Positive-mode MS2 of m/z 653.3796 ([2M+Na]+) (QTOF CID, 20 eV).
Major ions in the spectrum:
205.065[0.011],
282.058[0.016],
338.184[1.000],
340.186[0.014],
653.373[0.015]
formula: C18H25N3O2
smiles: O=C1C(N(Cc2cccnc2)CC2CCCO2)CCN1C1CC1
